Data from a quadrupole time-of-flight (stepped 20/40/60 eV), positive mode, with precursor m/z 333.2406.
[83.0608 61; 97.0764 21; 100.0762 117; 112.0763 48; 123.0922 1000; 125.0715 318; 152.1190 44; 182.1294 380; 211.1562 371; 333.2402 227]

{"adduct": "[M+H]+", "formula": "C17H28N6O", "smiles": "Cc1cc(C(C)NCC2OCCN(C)C2c2cncn2C)nn1C"}
